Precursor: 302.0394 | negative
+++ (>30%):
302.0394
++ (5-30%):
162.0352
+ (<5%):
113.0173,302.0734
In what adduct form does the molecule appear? [M-H]-. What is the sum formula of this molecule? C14H10FN3O2S. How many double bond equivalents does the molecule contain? 11. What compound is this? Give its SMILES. O=c1c(C(=O)Nc2ncc(C)s2)c[nH]c2c(F)cccc12. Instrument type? Orbitrap ID-X. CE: 20% (normalized).
